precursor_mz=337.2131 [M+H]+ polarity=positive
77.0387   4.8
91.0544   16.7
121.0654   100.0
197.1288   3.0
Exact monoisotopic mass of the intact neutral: 336.2049
Formulas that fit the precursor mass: C18H28N2O4 (+2.7 ppm), C18H29ClN4 (-6.7 ppm), C15H32N2O4S (-7.3 ppm), C17H31F2O2P (+8.5 ppm), C16H27F3N2O2 (+10.0 ppm); 25 CHNOPSFCl formulas within 10 ppm
Assigned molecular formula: C18H28N2O4
What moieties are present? amide, alcohol, methoxy, tertiary amine, benzene ring, piperazine
Candidate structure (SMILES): COc1cccc(COCC(=O)N2CCN(CC(C)(C)O)CC2)c1
Instrument: Bruker timsTOF Pro 2
Which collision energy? 40 eV
Collision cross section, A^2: 175.9
